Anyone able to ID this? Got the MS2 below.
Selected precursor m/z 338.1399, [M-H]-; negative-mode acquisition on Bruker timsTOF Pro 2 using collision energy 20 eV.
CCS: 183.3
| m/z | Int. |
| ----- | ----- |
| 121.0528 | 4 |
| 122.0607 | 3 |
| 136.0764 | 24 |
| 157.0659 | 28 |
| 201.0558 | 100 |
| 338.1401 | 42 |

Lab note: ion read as [M-H]-, so M = 338.1399 + 1.0073 = 339.1472 Da.
Of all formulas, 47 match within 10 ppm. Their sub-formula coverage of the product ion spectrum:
C20H21NO4 +0.3 ppm, 100%
C10H19F2N7O4 +1.5 ppm, 100%
C13H21N7O2S -1.7 ppm, 100%
C16H17N7O2 +8.3 ppm, 100%
Product-ion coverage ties C20H21NO4 with C16H17N7O2; formula assigned as C20H21NO4 (+0.3 ppm, RDBE 11).
Product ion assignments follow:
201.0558 C12H9O3-, loss of C8H11NO
157.0659 C11H9O-, loss of C9H11NO3
136.0764 C8H10NO-, loss of C12H10O3
122.0607 C7H8NO-, loss of C13H12O3
Fragment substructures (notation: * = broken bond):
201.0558 *C(=O)CC1(C(=O)O)Cc2ccccc2C1
136.0764 *N(C)c1ccccc1OC
Answer: C20H21NO4, COc1ccccc1N(C)C(=O)CC1(C(=O)O)Cc2ccccc2C1
